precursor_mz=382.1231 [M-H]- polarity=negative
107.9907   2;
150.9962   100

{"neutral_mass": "383.1304", "formula": "C20H21N3O3S", "precursor_ion": "C20H20N3O3S-", "smiles": "c1csc2c(=O)n(CCNC(=O)C3(c4ccccc4)CCOCC3)cnc12", "instrument": "Orbitrap ID-X", "collision_energy": "NCE 60"}
